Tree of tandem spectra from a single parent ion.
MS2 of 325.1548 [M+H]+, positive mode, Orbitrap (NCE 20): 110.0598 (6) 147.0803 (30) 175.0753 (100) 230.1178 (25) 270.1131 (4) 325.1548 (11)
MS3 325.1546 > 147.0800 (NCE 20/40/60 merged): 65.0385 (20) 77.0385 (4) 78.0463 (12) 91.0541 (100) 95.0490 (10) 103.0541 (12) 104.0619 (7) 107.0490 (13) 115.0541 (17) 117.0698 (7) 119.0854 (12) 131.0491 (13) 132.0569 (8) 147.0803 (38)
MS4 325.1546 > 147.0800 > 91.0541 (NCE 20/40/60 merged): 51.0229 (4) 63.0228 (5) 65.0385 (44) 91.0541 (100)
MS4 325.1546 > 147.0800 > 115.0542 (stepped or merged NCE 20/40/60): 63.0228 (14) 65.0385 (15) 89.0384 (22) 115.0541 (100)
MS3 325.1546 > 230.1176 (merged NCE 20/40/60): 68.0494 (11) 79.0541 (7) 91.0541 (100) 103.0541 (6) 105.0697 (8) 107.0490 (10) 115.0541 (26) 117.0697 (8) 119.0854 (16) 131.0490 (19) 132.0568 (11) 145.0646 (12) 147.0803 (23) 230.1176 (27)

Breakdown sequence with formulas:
C19H21N2O3+ -(C9H10N2O2)-> C10H11O+ -(C3H4O)-> C7H7+
C19H21N2O3+ -(C9H10N2O2)-> C10H11O+ -(CH4O)-> C9H7+
C19H21N2O3+ -(C5H5NO)-> C14H16NO2+
{"formula": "C19H20N2O3", "smiles": "COc1ccccc1C1(C(=O)N2CC(Oc3ccncc3)C2)CC1", "name": "4-({1-[1-(2-methoxyphenyl)cyclopropanecarbonyl]azetidin-3-yl}oxy)pyridine"}
